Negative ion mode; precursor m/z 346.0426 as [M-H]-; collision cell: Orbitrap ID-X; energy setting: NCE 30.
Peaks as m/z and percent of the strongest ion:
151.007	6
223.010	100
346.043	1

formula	C16H14ClN3O2S
fragments	223.010 C10H8ClN2S-
rdbe	11
smiles	O=C(Cc1csc(Nc2cccc(Cl)c2)n1)NCc1ccco1
